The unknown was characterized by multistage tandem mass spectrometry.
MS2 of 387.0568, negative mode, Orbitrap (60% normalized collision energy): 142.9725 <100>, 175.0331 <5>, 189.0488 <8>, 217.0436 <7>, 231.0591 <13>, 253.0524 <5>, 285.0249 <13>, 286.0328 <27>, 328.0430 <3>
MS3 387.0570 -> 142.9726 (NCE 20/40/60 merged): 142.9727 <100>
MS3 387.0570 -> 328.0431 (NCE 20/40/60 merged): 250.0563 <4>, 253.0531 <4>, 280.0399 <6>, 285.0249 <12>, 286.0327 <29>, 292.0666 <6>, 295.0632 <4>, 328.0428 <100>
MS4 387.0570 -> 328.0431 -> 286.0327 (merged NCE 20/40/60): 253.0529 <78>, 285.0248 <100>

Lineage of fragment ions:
C19H16ClN2O3S- -(C13H12N2O3)-> C6H4ClS-
C19H16ClN2O3S- -(C2H3O2)-> C17H13ClN2OS- -(C2H2O)-> C15H11ClN2S-
Adduct:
[M-H]-
Give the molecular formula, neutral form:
C19H17ClN2O3S
Output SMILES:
CC(=O)Nc1cccc2c1c(Sc1ccc(Cl)cc1)c(C)n2CC(=O)O
